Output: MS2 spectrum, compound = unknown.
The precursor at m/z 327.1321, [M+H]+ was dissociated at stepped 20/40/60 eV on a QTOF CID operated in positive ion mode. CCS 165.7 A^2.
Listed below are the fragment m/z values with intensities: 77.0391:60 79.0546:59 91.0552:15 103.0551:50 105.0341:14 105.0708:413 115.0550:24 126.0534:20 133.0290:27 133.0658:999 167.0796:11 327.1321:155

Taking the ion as [M+H]+, the neutral mass is 327.1321 - 1.0073 = 326.1248 Da.
54 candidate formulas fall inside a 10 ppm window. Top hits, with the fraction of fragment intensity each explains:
C11H15FN8O3 -0.9 ppm, 100%
C16H17F3N2O2 +1.9 ppm, 100%
C14H14N8O2 +2.6 ppm, 100%
C18H18N2O4 -5.6 ppm, 100%
C13H18N4O6 +6.7 ppm, 100%
Fragment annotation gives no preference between C16H17F3N2O2 and C14H14N8O2; C16H17F3N2O2 is the formula (+1.9 ppm, RDBE 8).
Proposed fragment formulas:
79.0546 C6H7+, loss of C10H11F3N2O2
77.0391 C6H5+, loss of C10H13F3N2O2; phenyl
Bond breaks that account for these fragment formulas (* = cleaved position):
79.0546 *c1ccccc1*
77.0391 *c1ccccc1*
Note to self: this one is N#CCCN(CCC(F)(F)F)C(=O)C1CCOc2ccccc21, C16H17F3N2O2.
